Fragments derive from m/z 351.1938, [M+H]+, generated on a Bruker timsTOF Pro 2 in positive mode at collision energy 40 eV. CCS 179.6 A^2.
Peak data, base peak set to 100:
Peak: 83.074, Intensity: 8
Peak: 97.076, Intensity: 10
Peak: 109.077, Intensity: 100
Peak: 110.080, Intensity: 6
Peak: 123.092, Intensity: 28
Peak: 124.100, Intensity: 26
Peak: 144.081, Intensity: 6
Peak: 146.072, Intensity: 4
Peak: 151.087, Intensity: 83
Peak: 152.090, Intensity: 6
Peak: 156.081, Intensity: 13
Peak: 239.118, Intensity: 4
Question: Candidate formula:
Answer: C19H22N6O
Question: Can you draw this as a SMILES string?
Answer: Cc1nn(C)cc1CCC(=O)N1CC(n2cc(-c3ccccc3)nn2)C1
